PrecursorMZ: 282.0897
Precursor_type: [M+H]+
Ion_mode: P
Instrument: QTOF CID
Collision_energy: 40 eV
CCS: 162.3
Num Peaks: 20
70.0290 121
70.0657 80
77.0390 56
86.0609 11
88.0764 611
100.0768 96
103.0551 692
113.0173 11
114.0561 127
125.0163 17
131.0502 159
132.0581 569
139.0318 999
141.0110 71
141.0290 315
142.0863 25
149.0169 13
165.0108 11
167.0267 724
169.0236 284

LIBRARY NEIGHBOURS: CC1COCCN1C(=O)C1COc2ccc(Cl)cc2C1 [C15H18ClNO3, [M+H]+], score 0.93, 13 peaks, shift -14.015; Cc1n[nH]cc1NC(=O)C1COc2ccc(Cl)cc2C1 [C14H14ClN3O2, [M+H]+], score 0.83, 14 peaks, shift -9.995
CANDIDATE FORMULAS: C14H16ClNO3 (+2.0 ppm), C12H18ClF2NS (+2.7 ppm), C7H10F3N7O2 (-8.5 ppm), C13H13F2N3S (+9.2 ppm); 33 CHNOPSFCl formulas within 10 ppm
FORMULA: C14H16ClNO3
PRECURSOR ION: C14H17ClNO3+
FRAGMENTS: 167.0267 C9H8ClO+, 139.0318 C8H8Cl+, 131.0502 C9H7O+, 103.0551 C8H7+, 88.0764 C4H10NO+
GROUPS: amide, benzene ring, morpholine, aryl chloride
SMILES: O=C(C1COc2ccc(Cl)cc2C1)N1CCOCC1
